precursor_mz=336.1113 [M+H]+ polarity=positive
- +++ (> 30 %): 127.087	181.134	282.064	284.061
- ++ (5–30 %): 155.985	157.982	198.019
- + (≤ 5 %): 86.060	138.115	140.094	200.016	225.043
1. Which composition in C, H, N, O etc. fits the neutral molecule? C16H18ClN3O3
2. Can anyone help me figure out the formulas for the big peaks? 282.064 C12H13ClN3O3+, 225.043 C10H10ClN2O2+, 155.985 C6H3ClNO2+, 127.087 C6H11N2O+
3. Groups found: amide, pyridine, aryl chloride
4. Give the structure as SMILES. Cc1noc(C)c1N(C)C(=O)c1cnc(OCC2CC2)c(Cl)c1
5. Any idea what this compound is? 5-chloro-6-(cyclopropylmethoxy)-N-(3,5-dimethyl-1,2-oxazol-4-yl)-N-methylpyridine-3-carboxamide
6. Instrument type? Bruker timsTOF Pro 2
7. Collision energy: 20 eV
8. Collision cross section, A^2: 175.6
